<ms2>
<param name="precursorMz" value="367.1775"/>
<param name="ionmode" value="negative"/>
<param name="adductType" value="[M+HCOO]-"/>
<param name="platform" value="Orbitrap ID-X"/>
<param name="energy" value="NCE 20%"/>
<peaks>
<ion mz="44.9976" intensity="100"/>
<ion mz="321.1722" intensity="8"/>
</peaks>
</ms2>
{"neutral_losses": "CH2O2 (formic acid from the adduct) to 321.1722", "formula": "C19H22N4O", "rdbe": "11", "groups": "amide, nitrile, benzene ring, pyridine, pyrrolidine", "smiles": "CC(C)(C)NC(=O)C1CCN(c2cc(C#N)c3ccccc3n2)C1"}
